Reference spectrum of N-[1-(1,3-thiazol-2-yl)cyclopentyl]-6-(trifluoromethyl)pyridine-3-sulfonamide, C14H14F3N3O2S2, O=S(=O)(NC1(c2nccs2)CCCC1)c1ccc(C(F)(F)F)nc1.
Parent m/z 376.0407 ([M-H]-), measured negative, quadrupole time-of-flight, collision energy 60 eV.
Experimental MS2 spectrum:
83.9912:100[C3H2NS-] 132.0246:5 134.0424:4 146.0221:45[C6H3F3N-] 152.0305:17 154.0475:9 160.0358:4 166.0463:3 167.0629:6 172.0379:10 185.0323:4
